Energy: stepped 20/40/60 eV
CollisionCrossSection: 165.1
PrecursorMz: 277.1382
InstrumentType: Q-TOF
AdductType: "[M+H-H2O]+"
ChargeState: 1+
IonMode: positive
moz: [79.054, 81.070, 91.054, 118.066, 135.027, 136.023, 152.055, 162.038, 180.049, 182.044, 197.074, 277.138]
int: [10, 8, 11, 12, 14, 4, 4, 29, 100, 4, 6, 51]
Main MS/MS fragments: 180.049 C9H10NOS+; 162.038 C9H8NS+; 135.027 C8H7S+. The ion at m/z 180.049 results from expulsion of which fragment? C6H11N. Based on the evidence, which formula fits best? C15H22N2O2S. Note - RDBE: 6. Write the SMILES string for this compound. O=C(NCC(O)C1CCC1)c1scnc1C1CCCC1.
